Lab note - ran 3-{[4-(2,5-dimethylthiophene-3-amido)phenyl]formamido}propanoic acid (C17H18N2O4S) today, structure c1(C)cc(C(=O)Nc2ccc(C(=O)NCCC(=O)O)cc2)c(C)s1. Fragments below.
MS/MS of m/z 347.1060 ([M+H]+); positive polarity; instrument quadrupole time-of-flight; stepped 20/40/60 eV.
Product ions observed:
111.027	10	C6H7S+
121.029	3
139.022	100	C7H7OS+
141.018	6
258.059	69	C14H12NO2S+
260.057	4
